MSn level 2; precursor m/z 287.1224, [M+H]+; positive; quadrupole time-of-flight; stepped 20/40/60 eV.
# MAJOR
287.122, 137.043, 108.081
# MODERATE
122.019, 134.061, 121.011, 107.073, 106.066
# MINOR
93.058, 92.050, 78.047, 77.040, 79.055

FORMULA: C16H18N2OS
RDBE: 9
SMILES: CSc1ccc(CNC(=O)Cc2ccncc2C)cc1
